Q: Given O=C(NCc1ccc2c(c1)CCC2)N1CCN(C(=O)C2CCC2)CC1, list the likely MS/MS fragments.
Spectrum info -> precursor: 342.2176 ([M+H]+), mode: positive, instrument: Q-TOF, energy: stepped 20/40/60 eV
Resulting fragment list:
W (<5%) at m/z 129.070, 115.055.
M (5-30%) at m/z 91.055, 87.092, 116.063, 169.134.
S (>30%) at m/z 131.086.
Ion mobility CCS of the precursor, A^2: 185.8
